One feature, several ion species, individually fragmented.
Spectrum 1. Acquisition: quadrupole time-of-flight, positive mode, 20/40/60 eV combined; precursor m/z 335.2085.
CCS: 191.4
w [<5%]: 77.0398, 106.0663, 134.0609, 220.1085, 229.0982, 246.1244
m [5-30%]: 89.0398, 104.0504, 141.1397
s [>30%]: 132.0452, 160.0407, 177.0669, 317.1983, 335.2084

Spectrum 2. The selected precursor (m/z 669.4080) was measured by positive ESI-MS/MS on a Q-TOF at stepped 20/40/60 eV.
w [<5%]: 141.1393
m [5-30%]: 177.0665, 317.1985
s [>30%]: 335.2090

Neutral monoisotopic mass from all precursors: 334.2012 from 335.2085 as [M+H]+, 334.2004 from 669.4080 as [2M+H]+.
{"formula": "C17H26N4O3", "fragments": "from the [2M+H]+ precursor, 335.2090 C17H27N4O3+, 317.1985 C17H25N4O2+, 177.0665 C9H9N2O2+", "smiles": "CC(C)(O)CN1CCN(C(=O)c2ccc(CNC(N)=O)cc2)CC1"}
